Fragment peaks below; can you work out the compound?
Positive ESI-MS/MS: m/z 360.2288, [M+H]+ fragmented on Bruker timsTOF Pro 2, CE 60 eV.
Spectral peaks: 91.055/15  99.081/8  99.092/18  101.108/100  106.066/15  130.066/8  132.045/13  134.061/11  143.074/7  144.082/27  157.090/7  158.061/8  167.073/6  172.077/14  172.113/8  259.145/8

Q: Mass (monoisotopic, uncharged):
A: 359.2209
Q: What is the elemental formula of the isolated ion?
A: C20H30N3O3+
Q: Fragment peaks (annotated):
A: 144.082 C10H10N+, 106.066 C7H8N+, 101.108 C5H13N2+, 99.092 C5H11N2+, 91.055 C7H7+
Q: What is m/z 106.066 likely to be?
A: C7H8N+
Q: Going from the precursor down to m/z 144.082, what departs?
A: C10H20N2O3
Q: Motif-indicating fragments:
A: 91.055 = benzyl/tropylium
Q: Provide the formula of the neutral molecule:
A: C20H29N3O3
Q: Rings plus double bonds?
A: 8
Q: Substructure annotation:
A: amide, methoxy, tertiary amine, benzene ring, piperazine
Q: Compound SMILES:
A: COCC1(C(=O)Nc2cccc(CC(=O)N3CCN(C)CC3)c2)CCC1
